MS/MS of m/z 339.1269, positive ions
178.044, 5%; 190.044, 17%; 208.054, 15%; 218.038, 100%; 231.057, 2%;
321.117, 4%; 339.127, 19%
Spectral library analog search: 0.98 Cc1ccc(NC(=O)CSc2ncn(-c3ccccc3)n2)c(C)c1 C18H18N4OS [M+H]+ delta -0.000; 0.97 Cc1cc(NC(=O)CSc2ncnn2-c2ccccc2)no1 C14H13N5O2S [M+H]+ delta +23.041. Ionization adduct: [M+H]+. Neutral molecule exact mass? 338.1201. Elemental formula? C18H18N4OS. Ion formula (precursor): C18H19N4OS+. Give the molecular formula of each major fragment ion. 218.038 C10H8N3OS+; 190.044 C9H8N3S+; 178.044 C8H8N3S+. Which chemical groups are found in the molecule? amide; thioether; benzene ring. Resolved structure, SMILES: CCc1cccc(NC(=O)CSc2ncnn2-c2ccccc2)c1. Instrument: Orbitrap ID-X. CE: 20% (normalized).
